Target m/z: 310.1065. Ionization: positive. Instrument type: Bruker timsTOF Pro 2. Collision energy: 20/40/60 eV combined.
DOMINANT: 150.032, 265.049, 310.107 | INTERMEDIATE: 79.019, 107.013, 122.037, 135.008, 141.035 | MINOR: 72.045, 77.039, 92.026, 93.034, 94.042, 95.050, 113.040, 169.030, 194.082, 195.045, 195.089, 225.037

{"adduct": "[M+H]+", "formula": "C13H15F4NO3", "smiles": "COc1ccc(OCC(F)(F)C(F)F)c(C(=O)N(C)C)c1"}
